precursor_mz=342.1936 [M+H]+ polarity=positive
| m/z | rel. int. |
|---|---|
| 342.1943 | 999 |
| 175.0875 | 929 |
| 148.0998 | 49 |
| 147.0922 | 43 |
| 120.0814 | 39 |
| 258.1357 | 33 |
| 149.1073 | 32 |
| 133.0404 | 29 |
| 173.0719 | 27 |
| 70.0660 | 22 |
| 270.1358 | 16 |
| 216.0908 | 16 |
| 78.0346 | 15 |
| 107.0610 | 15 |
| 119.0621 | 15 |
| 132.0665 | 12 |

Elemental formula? C18H23N5O2. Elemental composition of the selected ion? C18H24N5O2+. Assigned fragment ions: 258.1357 C13H16N5O+, 175.0875 C10H11N2O+, 148.0998 C9H12N2+, 147.0922 C9H11N2+, 120.0814 C8H10N+. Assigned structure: O=C(Nc1cnn(CC2CCCO2)c1)c1ccc(N2CCCC2)nc1. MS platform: Bruker timsTOF Pro 2. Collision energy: 20/40/60 eV combined. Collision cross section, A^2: 182.5.
